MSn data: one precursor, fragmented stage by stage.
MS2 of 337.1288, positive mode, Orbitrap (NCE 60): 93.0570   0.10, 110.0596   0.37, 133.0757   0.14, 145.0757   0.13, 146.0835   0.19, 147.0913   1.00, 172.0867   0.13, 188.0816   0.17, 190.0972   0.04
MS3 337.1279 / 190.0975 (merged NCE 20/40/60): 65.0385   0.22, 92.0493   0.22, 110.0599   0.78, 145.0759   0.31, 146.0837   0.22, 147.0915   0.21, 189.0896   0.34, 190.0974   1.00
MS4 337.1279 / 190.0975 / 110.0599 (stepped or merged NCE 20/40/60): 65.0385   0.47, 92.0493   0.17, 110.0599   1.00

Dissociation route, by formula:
C18H17N4O3+, minus C8H5NO2 gives C10H12N3O+
{"adduct": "[M+H]+", "formula": "C18H16N4O3", "smiles": "Cc1ccn2c(C(=O)NN=Cc3ccc4c(c3)OCO4)c(C)nc2c1"}
